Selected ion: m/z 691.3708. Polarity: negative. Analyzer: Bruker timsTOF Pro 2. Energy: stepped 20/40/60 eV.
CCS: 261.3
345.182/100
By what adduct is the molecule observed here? [2M-H]-. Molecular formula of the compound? C19H26N2O4. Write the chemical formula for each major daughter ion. 345.182 C19H25N2O4-.
